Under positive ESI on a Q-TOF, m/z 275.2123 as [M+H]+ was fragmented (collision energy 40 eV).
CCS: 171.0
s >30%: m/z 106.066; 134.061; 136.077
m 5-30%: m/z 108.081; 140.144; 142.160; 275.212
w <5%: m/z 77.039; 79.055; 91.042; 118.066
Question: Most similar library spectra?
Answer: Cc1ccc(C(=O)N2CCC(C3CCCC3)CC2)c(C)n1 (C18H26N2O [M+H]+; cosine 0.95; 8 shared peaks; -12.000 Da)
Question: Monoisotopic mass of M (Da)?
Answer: 274.2045
Question: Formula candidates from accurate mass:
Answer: C17H26N2O (+1.9 ppm), C15H31O2P (-4.2 ppm), C10H23FN8 (+7.5 ppm); 5 CHNOPSFCl formulas within 10 ppm
Question: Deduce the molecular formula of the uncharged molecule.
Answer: C17H26N2O
Question: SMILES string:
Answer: CCC1(CC)CCCN(C(=O)c2ccc(C)nc2C)C1
Question: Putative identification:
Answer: 3-(3,3-diethylpiperidine-1-carbonyl)-2,6-dimethylpyridine
